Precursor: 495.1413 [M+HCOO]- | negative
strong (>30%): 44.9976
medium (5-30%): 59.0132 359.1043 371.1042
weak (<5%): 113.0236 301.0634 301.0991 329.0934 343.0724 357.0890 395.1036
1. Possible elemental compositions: C17H27F4O7P (+0.1 ppm), C12H29Cl2N8O4P (+1.0 ppm), C16H32ClFN2O5S2 (+1.3 ppm), C23H27ClO7 (-3.2 ppm), C17H30F3O6PS (-4.9 ppm); 140 CHNOPSFCl formulas within 5 ppm
2. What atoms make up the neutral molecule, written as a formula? C23H27ClO7
3. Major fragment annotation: 371.1042 C21H20ClO4-, 359.1043 C20H20ClO4-, 357.0890 C20H18ClO4-, 329.0934 C19H18ClO3-, 59.0132 C2H3O2-
4. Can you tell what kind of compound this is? Organooxygen compounds / Carbohydrates and carbohydrate conjugates
5. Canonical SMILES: OCC1OC(c2ccc(Cl)c(Cc3ccc(OC4CCOC4)cc3)c2)C(O)C(O)C1O
6. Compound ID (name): Empagliflozin
7. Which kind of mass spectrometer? Orbitrap ID-X
8. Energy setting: 30% (normalized)
